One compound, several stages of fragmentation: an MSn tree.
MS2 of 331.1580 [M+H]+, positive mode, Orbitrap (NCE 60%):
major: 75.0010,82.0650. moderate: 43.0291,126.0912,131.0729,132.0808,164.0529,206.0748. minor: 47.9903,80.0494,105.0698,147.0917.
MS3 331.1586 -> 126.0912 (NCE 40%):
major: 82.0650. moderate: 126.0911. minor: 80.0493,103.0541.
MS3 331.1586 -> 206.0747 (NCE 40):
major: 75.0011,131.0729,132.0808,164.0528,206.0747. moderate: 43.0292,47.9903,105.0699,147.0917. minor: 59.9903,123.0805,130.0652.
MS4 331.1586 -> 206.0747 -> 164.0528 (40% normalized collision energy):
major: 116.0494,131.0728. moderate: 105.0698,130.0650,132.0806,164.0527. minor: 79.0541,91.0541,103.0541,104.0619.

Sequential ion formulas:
C17H23N4OS+ -(C10H11N3S)-> C7H12NO+
C17H23N4OS+ -(C7H11NO)-> C10H12N3S+ -(CH2N2)-> C9H10NS+
Identify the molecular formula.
C17H22N4OS
What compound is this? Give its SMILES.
Cc1cc(C)cc(-c2nnc(NC(=O)CCC3CCNC3)s2)c1
